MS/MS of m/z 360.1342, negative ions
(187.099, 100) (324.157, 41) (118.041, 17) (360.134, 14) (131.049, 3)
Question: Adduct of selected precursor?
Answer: [M+Cl]-
Question: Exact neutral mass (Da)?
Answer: 325.1651
Question: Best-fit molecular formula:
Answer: C16H19N7O
Question: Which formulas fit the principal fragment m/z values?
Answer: 324.157 C16H18N7O-, 187.099 C10H11N4-, 118.041 C6H4N3-
Question: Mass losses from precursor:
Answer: ClH (hydrogen chloride) to 324.157
Question: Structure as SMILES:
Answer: CCn1cc(NC(=O)N2CCN(c3ccc(C#N)cn3)CC2)cn1
Question: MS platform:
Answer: Orbitrap ID-X, MSn scans merged into one pseudo-MS2
Question: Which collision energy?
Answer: stepped or merged NCE 15/20/40/60
